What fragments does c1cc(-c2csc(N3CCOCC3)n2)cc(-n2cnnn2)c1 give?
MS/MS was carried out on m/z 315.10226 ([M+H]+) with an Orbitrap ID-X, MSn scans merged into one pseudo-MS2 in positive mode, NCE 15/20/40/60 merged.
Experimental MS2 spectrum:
mass/charge,Int.
131.06023,6
134.01835,9
148.02142,7
174.02466,4
175.03248,6
190.04334,5
243.06998,25
287.09626,100
